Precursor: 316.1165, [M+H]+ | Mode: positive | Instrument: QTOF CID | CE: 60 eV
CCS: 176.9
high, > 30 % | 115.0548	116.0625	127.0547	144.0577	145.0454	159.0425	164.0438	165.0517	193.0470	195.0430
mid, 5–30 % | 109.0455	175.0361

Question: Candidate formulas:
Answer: C11H18N5O4P (-1.3 ppm), C15H16F3NO3 (+3.2 ppm), C13H18F5NS (+3.8 ppm), C11H15F2N7S (+4.6 ppm); 47 CHNOPSFCl formulas within 10 ppm
Question: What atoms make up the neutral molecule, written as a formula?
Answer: C15H16F3NO3
Question: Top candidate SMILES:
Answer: CC(CNC(=O)C1CC1c1ccc(C(F)(F)F)cc1)C(=O)O
Question: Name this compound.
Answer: 2-methyl-3-({2-[4-(trifluoromethyl)phenyl]cyclopropyl}formamido)propanoic acid
